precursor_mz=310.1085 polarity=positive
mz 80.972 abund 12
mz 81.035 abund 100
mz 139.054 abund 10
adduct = [M+Na]+
candidate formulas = C13H21NO4S (+0.5 ppm), C10H22FNO5S (-3.5 ppm), C17H13N5 (+7.6 ppm), C9H21NO9 (-8.2 ppm); 29 CHNOPSFCl formulas within 10 ppm
formula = C13H21NO4S
smiles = CC(C)N(C(=O)c1ccc(CS(C)(=O)=O)o1)C(C)C
instrument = Bruker timsTOF Pro 2
collision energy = 60 eV
ccs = 172.1
